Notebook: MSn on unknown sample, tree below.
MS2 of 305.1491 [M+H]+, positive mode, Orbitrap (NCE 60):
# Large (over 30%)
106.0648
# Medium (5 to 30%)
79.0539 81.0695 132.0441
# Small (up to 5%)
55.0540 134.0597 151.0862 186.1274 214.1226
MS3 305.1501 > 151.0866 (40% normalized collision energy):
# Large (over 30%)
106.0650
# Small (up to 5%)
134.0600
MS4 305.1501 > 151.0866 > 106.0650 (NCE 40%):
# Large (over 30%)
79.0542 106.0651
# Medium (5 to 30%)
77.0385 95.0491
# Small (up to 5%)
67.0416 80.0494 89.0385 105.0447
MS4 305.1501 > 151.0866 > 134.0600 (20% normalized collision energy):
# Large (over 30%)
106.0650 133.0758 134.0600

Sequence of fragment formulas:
C16H21N2O4+ -(C8H10O3)-> C8H11N2O+ -(CH3NO)-> C7H8N+
C16H21N2O4+ -(C8H10O3)-> C8H11N2O+ -(H3N)-> C8H8NO+
FORMULA: C16H20N2O4
SMILES: NC(=O)Cc1ccc(NC(=O)C2CCCC(C(=O)O)C2)cc1
